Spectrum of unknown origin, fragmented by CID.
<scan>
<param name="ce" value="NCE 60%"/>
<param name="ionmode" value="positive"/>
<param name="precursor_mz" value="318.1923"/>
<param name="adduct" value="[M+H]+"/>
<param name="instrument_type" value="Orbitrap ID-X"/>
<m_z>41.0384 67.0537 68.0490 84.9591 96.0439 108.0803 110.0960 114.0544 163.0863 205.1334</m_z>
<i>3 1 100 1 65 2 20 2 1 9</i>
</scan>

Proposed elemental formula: C16H23N5O2
SMILES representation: C(c1coc(C)n1)N1C2CCC1CC(n1cc(COC)nn1)C2
